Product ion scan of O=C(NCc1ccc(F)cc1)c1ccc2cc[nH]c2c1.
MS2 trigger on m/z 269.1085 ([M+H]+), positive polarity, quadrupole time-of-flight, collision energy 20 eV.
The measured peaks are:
strong (>30%): 269.109 144.045 109.046
medium (5-30%): 118.066
weak (<5%): 226.102
CCS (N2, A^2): 164.2
